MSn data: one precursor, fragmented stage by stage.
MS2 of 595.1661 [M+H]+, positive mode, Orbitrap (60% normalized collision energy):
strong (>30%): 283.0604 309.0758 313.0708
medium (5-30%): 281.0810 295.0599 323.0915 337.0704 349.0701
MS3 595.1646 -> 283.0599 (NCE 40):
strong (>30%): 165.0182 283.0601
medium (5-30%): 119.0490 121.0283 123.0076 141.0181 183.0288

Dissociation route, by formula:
C27H31O15+ -(C11H20O10)-> C16H11O5+
{"formula": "C27H30O15", "np_class": "Shikimates and Phenylpropanoids / Flavonoids", "name": "Saponarin", "smiles": "c1cc(O)ccc1-c1cc(=O)c2c(O)c(C3OC(CO)C(O)C(O)C3O)c(OC3OC(CO)C(O)C(O)C3O)cc2o1", "reported_from": "Plagiomnium cuspidatum, Hordeum vulgare, Bryonia dioica, Bryonia alba"}
